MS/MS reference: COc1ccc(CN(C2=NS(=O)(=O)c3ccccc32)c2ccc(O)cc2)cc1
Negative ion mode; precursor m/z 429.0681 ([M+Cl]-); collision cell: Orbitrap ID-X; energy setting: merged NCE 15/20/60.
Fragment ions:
strong (>30%): 272.0250 393.0908 [C21H17N2O4S-]
medium (5-30%): 102.0343 [C7H4N-] 165.9958
weak (<5%): 118.0291
